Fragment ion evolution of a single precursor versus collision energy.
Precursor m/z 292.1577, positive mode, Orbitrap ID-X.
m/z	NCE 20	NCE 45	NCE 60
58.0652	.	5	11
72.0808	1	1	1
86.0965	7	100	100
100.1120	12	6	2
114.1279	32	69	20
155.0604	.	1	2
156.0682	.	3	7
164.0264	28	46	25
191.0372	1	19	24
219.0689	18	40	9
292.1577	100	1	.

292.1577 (C16H23ClN3+) dominates at low energy and 86.0965 (C5H12N+) at high energy.
1. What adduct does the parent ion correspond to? [M+H]+
2. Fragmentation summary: 219.0689 C12H12ClN2+; 191.0372 C10H8ClN2+; 164.0264 C9H7ClN+; 114.1279 C7H16N+; 100.1120 C6H14N+; 86.0965 C5H12N+; 58.0652 C3H8N+
3. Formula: C16H22ClN3
4. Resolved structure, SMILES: CCN(CC)CCCNc1ccnc2cc(Cl)ccc12
5. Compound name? AQ-13 free base
